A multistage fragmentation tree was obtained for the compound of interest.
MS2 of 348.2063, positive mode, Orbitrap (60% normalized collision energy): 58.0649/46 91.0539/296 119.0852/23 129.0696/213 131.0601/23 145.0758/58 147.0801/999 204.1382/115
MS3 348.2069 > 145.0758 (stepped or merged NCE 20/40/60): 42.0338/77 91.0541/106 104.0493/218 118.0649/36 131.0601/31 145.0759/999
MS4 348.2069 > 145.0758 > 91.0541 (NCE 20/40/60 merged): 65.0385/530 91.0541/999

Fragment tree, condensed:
C22H26N3O+ -(C13H17NO)-> C9H9N2+ -(C2H2N2)-> C7H7+
1. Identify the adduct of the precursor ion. [M+H]+
2. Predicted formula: C22H25N3O
3. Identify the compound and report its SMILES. c1ccccc1CCCC(=O)NCCCn1ccnc1-c1ccccc1
